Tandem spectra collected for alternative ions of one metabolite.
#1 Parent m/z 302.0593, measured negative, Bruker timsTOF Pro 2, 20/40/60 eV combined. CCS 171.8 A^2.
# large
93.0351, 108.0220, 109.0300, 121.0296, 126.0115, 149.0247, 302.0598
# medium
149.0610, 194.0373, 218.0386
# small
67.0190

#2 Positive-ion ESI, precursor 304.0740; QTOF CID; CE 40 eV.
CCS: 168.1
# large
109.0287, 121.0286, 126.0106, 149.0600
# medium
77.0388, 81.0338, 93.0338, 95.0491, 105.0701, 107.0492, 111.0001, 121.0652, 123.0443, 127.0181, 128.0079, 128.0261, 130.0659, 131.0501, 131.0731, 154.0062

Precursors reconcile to 303.0666 from 302.0593 as [M-H]-; 303.0667 from 304.0740 as [M+H]+.
1. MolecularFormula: C16H14ClNO3
2. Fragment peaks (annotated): from the [M+H]+ precursor, 149.0600 C9H9O2+, 126.0106 C6H5ClN+, 121.0286 C7H5O2+, 111.0001 C6H4Cl+, 109.0287 C6H5O2+
3. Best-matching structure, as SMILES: CC1Oc2ccccc2OC1C(=O)Nc1cccc(Cl)c1
